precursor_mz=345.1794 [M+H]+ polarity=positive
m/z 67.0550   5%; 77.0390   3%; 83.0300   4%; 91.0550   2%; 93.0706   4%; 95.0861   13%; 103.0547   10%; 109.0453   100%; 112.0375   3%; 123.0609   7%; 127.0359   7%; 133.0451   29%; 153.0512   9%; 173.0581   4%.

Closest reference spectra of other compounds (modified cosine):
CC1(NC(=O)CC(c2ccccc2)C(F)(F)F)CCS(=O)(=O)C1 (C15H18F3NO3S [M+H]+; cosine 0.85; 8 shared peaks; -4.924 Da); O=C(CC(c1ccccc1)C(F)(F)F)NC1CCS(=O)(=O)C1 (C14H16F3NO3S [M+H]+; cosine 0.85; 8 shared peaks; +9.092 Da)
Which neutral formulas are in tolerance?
C17H23F3N2O2 (+2.8 ppm), C12H30ClN4O3P (-6.6 ppm), C14H24N4O6 (+7.4 ppm); 51 CHNOPSFCl formulas within 10 ppm
What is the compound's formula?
C17H23F3N2O2
The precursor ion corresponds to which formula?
C17H24F3N2O2+
Functional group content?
alcohol, urea, benzene ring, trifluoromethyl
Assigned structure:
CC(NC(=O)NC1CCC(CO)CC1)(c1ccccc1)C(F)(F)F
Instrument:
Bruker timsTOF Pro 2
Energy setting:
60 eV
Collision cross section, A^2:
178.9
